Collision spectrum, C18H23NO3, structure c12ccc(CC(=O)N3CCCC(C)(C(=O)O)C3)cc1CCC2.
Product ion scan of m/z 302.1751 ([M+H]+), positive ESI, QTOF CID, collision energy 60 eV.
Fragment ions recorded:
idx	ProductMz	int	Annotation
1	70.0662	0.05	C4H8N+
2	91.0548	0.62	C7H7+
3	98.0973	0.47	C6H12N+
4	115.0553	0.24	C9H7+
5	116.0627	0.42	C9H8+
6	129.0706	0.19	C10H9+
7	131.0863	1.00	C10H11+
